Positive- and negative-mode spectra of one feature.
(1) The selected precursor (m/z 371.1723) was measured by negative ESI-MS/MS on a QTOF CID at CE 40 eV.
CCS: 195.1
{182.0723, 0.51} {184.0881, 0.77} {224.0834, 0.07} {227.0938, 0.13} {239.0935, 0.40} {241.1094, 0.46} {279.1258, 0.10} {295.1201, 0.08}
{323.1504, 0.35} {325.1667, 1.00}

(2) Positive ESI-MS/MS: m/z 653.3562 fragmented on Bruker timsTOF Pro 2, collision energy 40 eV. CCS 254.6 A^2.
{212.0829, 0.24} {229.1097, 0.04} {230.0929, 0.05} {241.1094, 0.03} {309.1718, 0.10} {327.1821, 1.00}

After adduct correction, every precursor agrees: 326.1741 from 371.1723 as [M+HCOO]-; 326.1745 from 653.3562 as [2M+H]+.
Formula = C18H22N4O2
Fragments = from the [M+HCOO]- precursor, 325.1667 C18H21N4O2-, 241.1094 C13H13N4O-, 239.0935 C13H11N4O-, 184.0881 C11H10N3-, 182.0723 C11H8N3-
Smiles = Cc1ccc(Nc2cccc(C(=O)NCC(O)C3CCC3)c2)nn1
